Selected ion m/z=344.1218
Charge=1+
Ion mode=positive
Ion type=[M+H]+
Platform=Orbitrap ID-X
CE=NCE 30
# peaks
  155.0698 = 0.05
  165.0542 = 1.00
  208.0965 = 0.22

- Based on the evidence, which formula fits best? C15H16F3N3O3
- Putative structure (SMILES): c1c(OC)cc(OC)cc1C(=O)NCCn1ccc(C(F)(F)F)n1
